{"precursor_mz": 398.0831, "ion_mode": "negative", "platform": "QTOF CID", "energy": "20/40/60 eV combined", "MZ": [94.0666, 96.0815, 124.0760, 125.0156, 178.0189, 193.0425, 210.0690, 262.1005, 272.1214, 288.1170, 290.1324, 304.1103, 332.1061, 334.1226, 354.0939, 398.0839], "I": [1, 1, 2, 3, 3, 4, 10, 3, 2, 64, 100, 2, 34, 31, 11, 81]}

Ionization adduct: [M-H]-. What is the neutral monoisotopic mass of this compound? 399.0907. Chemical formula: C18H22ClNO5S. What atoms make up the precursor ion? C18H21ClNO5S-. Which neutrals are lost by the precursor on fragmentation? CO2 (carbon dioxide) to 354.0939; O2S (sulfur dioxide) to 334.1226. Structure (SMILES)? c1(Cl)cccc(CC(C)(C)C(=O)N2CC3(C2)C(C(=O)O)CCS3(=O)=O)c1.
